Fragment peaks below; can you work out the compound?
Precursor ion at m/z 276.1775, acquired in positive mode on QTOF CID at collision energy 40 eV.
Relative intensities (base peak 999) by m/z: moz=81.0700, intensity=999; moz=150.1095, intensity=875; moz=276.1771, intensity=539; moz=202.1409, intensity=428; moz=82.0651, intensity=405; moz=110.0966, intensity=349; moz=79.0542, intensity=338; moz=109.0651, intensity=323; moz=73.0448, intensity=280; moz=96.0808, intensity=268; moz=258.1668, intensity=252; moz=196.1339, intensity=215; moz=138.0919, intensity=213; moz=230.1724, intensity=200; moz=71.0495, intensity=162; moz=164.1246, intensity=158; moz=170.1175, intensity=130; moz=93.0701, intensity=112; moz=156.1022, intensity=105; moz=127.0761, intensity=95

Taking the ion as [M+H]+, the neutral mass is 276.1775 - 1.0073 = 275.1702 Da.
For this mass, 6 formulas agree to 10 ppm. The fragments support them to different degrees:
C9H21N7O3 -1.3 ppm, 95%
C14H23F2NO2 +2.0 ppm, 100%
C14H26FNOS -6.1 ppm, 91%
C14H23F2NO2 explains m/z 73.0448 as C4H6F+, a fragment for which C9H21N7O3 has no subformula.
Record: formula C14H23F2NO2; mass accuracy +2.0 ppm; RDBE 3; chosen by fragment support.
Identify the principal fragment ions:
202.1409 C11H18F2N+, loss of C3H6O2 (methyl acetate or propionic acid)
150.1095 C7H14F2N+, loss of C7H10O2
110.0966 C7H12N+, loss of C7H12F2O2
109.0651 C7H9O+, loss of C7H15F2NO
82.0651 C5H8N+, loss of C9H16F2O2
81.0700 C6H9+, loss of C8H15F2NO2
79.0542 C6H7+, loss of C8H17F2NO2
Candidate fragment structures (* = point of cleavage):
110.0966 *C1CC12CCN(*)CC2
Spectrum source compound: CCC(CC(F)F)CN1CCC2(CC1)CC2C(=O)O, C14H23F2NO2.
